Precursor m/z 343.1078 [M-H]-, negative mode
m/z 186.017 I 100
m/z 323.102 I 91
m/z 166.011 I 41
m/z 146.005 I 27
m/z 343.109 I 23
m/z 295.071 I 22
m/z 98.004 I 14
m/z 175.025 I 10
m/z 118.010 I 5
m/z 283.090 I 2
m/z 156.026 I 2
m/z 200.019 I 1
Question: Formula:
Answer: C16H16F4N2O2
Question: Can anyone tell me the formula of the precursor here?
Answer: C16H15F4N2O2-
Question: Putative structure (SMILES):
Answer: O=C(Nc1cc(C(F)(F)F)ccc1F)C1CCCN1C(=O)C1CC1
Question: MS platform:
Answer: Bruker timsTOF Pro 2
Question: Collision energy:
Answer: stepped 20/40/60 eV
Question: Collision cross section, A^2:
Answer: 176.0
